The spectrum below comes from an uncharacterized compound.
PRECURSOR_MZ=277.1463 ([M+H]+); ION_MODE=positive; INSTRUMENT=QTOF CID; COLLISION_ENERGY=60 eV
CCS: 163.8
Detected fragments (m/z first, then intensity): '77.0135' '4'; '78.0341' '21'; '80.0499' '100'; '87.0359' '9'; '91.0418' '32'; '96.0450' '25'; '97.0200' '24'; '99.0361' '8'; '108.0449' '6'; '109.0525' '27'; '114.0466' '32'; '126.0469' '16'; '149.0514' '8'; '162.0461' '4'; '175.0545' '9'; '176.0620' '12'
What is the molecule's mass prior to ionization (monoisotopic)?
276.1386
Composition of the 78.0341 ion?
C5H4N+
Loss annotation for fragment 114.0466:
C10H13NO
Assigned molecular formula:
C14H17FN4O
Degrees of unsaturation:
8
Groups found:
pyridine, pyrimidine, aryl fluoride
Inferred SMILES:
CCC(C)Oc1cc(CNc2ncc(F)cn2)ccn1
